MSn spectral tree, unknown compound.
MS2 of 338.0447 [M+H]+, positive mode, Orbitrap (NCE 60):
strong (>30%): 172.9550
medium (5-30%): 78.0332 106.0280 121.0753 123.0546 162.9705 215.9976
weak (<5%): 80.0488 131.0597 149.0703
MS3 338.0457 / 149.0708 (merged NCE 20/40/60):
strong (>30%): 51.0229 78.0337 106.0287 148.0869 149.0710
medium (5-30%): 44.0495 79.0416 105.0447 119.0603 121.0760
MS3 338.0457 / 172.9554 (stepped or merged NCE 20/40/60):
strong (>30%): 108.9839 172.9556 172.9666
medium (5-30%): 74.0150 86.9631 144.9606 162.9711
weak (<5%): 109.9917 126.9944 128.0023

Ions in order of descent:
C15H14Cl2N3O2+, minus C7H5Cl2NO gives C8H9N2O+
C15H14Cl2N3O2+, minus C8H11N3O gives C7H3Cl2O+
{"formula": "C15H13Cl2N3O2", "smiles": "O=C(NCCNC(=O)c1ccc(Cl)c(Cl)c1)c1ccncc1", "name": "N-{2-[(3,4-dichlorobenzoyl)amino]ethyl}isonicotinamide"}
